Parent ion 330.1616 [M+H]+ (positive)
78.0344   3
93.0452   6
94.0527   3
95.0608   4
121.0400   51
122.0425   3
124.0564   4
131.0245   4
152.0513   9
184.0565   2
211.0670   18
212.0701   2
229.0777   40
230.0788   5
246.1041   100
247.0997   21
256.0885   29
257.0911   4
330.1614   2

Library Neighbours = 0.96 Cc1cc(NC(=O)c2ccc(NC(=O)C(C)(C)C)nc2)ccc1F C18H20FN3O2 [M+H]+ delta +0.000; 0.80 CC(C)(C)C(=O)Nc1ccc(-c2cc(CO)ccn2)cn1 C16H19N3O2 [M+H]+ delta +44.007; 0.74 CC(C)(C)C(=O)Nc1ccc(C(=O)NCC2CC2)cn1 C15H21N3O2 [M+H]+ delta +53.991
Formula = C18H20FN3O2
Fragments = 256.0885 C14H11FN3O+; 246.1041 C13H13FN3O+; 229.0777 C13H10FN2O+; 211.0670 C13H8FN2+; 121.0400 C6H5N2O+
Groups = amide, benzene ring, pyridine, aryl fluoride
Smiles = Cc1ccc(F)cc1NC(=O)c1ccc(NC(=O)C(C)(C)C)nc1
Name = 6-(2,2-dimethylpropanamido)-N-(5-fluoro-2-methylphenyl)pyridine-3-carboxamide
Instrument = Bruker timsTOF Pro 2
Collision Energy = 40 eV
Ccs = 186.9
